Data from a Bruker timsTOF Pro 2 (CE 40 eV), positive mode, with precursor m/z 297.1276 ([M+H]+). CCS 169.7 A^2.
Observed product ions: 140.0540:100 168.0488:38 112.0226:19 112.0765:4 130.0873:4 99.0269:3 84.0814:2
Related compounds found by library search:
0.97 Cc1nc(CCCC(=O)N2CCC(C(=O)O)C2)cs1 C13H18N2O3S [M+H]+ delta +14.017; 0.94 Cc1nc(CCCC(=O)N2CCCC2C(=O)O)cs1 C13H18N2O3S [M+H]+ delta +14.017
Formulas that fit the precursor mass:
C14H20N2O3S (+2.9 ppm), C12H22FO5P (+4.8 ppm), C11H24N2O3S2 (-8.5 ppm); 32 CHNOPSFCl formulas within 10 ppm
Top-ranked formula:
C14H20N2O3S
Note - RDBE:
6
Propose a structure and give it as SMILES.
O=C(CCCc1csc(C)n1)N1CCC(C(=O)O)CC1
